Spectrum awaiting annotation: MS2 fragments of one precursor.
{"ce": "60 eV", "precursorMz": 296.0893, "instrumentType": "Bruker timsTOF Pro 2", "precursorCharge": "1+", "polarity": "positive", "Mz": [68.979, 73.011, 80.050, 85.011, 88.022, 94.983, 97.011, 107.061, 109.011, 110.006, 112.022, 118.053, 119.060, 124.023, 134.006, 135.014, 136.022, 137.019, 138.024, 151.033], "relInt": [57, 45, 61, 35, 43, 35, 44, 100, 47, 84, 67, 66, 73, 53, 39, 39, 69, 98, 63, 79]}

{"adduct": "[M+H]+", "formula": "C13H17N3OS2", "smiles": "Cc1nn(C)c2sc(C(=O)N3CCCSCC3)cc12"}
